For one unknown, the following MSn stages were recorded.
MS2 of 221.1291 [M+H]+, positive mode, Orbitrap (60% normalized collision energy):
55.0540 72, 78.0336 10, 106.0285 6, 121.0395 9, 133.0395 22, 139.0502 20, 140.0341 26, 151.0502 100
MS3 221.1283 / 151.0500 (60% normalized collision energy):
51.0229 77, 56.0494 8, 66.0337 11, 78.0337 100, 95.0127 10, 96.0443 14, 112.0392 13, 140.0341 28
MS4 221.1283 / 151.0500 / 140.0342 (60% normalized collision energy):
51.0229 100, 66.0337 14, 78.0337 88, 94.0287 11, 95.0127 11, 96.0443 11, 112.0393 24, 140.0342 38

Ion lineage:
C12H17N2O2+, minus C5H10 gives C7H7N2O2+
formula	C12H16N2O2
smiles	O=C(O)c1ccc(N2CCCCCC2)nc1
name	6-(azepan-1-yl)pyridine-3-carboxylic acid
